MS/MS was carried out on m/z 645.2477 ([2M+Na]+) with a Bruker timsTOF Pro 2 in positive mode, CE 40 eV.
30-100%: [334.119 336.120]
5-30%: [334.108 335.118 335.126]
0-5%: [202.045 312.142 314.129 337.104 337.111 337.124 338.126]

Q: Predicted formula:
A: C16H22ClNO3
Q: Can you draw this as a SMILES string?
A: Cc1c(Cl)cccc1OCC(=O)NC1CCC(CO)CC1
